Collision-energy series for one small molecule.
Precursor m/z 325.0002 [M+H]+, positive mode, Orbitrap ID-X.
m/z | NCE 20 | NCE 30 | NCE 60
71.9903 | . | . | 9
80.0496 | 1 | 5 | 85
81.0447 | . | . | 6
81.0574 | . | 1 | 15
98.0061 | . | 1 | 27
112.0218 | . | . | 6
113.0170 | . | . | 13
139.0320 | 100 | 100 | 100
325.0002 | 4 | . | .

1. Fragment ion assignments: 139.0320 C6H7N2S+, 113.0170 C4H5N2S+
2. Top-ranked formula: C13H13BrN2OS
3. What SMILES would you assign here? Cc1cc(Br)ccc1OCCSc1ncccn1
